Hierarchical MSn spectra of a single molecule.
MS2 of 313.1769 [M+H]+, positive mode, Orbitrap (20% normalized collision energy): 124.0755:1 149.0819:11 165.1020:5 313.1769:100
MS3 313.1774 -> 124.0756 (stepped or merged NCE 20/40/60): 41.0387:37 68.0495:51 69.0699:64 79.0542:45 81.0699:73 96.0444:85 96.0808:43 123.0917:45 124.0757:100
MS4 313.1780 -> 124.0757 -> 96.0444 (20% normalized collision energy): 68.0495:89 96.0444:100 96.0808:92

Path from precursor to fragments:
C16H21N6O+ -(C9H11N5)-> C7H10NO+ -(C2H4)-> C5H6NO+
- So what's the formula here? C16H20N6O
- What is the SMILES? CC1CCN(C(=O)CC#N)CC1N(C)c1ncnc2[nH]ccc12
- Identified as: Tofacitinib
